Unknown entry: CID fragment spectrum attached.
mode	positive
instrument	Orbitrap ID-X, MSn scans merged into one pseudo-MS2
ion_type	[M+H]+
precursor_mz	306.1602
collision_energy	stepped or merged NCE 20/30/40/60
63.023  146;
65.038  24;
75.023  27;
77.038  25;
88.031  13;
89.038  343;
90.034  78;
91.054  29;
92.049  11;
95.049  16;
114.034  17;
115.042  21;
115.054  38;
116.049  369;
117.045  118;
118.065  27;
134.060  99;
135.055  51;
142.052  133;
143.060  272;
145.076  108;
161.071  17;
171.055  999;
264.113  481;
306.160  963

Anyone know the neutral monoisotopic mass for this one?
305.1528
Write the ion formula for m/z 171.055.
C10H7N2O+
What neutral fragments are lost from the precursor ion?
C3H6 (propene) to 264.113
Composition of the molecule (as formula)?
C19H19N3O
Please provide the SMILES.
CC(C)c1cccc(NC(=O)c2ccc(-n3cccn3)cc2)c1
Q: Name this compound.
N-(3-isopropylphenyl)-4-(1H-pyrazol-1-yl)benzamide
